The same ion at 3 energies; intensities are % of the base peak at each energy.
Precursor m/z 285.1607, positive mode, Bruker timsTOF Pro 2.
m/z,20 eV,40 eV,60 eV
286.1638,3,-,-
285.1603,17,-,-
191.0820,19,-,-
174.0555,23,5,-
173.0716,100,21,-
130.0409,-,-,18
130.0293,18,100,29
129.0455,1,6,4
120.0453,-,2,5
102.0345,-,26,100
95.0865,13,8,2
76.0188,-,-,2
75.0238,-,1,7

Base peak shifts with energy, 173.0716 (C10H9N2O+) first, then 102.0345 (C7H4N+) at the top of the ramp.
Adduct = [M+H]+
Fragments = 191.0820 C10H11N2O2+; 174.0555 C10H8NO2+; 173.0716 C10H9N2O+; 130.0409 C9H6O+; 130.0293 C8H4NO+; 102.0345 C7H4N+; 95.0865 C7H11+
Formula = C17H20N2O2
Smiles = C(#N)c1cccc(C(=O)N2CCOCC23CCCCC3)c1
